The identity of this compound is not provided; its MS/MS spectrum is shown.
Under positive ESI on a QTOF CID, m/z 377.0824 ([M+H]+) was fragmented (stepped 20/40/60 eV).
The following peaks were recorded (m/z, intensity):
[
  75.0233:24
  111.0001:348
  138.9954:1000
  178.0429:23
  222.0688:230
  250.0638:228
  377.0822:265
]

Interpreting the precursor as [M+H]+ gives M = 377.0824 - 1.0073, i.e. 376.0751 Da.
10 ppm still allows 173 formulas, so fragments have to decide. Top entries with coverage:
C13H15F3N6S2 -0.1 ppm, 100%
C12H18Cl2N8S -0.3 ppm, 100%
C19H18Cl2N2O2 +1.6 ppm, 100%
Explained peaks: C19H18Cl2N2O2 ties C13H15F3N6S2. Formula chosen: C19H18Cl2N2O2 (+1.6 ppm, RDBE 11).
Fragment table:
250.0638 C13H13ClNO2+, loss of C6H6ClN
222.0688 C12H13ClNO+, loss of C7H6ClNO
138.9954 C7H4ClO+, loss of C12H15ClN2O
111.0001 C6H4Cl+, loss of C13H15ClN2O2
Pieces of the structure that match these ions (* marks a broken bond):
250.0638 *C(=O)C1CCN(C(=O)c2ccc(Cl)cc2)CC1
222.0688 *C1CCN(C(=O)c2ccc(Cl)cc2)CC1
138.9954 *C(=O)c1ccc(Cl)cc1
Hit: 1-(4-chlorobenzoyl)-N-(4-chlorophenyl)piperidine-4-carboxamide, C19H18Cl2N2O2, O=C(Nc1ccc(Cl)cc1)C1CCN(C(=O)c2ccc(Cl)cc2)CC1
